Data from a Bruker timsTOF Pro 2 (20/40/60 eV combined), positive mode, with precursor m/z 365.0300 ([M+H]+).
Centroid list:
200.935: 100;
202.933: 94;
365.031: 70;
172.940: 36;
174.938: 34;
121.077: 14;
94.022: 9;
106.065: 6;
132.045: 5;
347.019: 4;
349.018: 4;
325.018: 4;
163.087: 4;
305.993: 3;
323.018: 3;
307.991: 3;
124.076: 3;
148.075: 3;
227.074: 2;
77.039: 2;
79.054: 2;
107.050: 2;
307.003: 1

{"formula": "C16H14BrFN2O2", "name": "2-bromo-N-(4-acetamido-3-methylphenyl)-4-fluorobenzamide", "smiles": "CC(=O)Nc1ccc(NC(=O)c2ccc(F)cc2Br)cc1C"}
